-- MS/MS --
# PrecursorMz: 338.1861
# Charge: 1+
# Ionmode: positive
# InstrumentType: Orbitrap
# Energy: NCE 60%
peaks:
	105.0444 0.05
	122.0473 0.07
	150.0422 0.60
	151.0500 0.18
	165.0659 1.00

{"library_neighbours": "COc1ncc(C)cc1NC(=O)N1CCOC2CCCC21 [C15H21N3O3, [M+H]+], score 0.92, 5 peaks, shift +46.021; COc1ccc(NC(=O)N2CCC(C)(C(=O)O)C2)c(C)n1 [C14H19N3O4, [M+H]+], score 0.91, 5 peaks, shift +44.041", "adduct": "[M+H]+", "candidate_formulas": "C10H21F2N9O2 (+0.6 ppm), C20H23N3O2 (-0.6 ppm), C12H25ClFN7O (-1.5 ppm); 14 CHNOPSFCl formulas within 5 ppm", "formula": "C20H23N3O2", "fragments": "165.0659 C8H9N2O2+; 151.0500 C7H7N2O2+; 150.0422 C7H6N2O2+; 122.0473 C6H6N2O+; 105.0444 C6H5N2+", "smiles": "COc1ccc(NC(=O)N2CC3(CCC3)C2c2ccccc2)c(C)n1"}
